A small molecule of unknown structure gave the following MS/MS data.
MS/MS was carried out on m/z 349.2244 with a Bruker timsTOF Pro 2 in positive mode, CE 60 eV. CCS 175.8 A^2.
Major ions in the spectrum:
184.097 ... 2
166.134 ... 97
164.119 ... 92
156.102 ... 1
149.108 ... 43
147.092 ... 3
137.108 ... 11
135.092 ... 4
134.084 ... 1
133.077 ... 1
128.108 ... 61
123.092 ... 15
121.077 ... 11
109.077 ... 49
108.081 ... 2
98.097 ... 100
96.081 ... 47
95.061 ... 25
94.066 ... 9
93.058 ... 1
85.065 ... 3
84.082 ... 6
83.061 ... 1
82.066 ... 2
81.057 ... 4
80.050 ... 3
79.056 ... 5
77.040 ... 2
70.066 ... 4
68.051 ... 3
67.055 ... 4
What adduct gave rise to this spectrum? [M+H]+. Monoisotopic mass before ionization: 348.2161. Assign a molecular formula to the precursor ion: C18H29N4O3+. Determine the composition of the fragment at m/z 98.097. C6H12N+. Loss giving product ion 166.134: C9H13NO3. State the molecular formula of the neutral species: C18H28N4O3. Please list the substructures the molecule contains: amide; lactam; methoxy; piperidine; pyrazole. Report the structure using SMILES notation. COC1CCCCN(CC(=O)N2CCC(c3cc(C)n[nH]3)CC2)C1=O.
